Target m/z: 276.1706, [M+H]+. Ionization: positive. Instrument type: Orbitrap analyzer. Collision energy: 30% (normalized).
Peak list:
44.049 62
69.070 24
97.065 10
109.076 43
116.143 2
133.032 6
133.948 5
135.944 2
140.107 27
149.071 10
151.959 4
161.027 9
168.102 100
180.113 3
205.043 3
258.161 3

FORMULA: C15H21N3O2
SMILES: Cc1ccnc(NC(=O)CN(C)C(=O)C2CCCC2)c1
